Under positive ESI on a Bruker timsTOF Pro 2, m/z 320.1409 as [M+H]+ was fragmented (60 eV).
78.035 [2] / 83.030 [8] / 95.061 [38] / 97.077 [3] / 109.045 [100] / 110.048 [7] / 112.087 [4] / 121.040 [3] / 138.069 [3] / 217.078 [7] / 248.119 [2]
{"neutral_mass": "319.1332", "formula": "C16H18FN3O3", "fragments": "217.078 C12H10FN2O+; 112.087 C5H10N3+; 109.045 C7H6F+; 95.061 C5H7N2+", "rdbe": "9", "smiles": "Cc1c(NC(=O)Cc2cccc(F)c2)c(C)nn1CCC(=O)O"}
